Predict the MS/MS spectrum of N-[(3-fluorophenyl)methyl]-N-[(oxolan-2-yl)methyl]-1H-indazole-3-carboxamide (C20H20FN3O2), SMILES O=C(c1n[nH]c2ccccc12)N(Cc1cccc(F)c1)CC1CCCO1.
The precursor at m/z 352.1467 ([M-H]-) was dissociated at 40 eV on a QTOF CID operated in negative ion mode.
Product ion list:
#Peak m/z  INTENSITY
117.046  100
251.064  29
116.027  26
144.033  9
184.052  9
268.090  7
171.093  5
352.146  4
CCS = 187.6
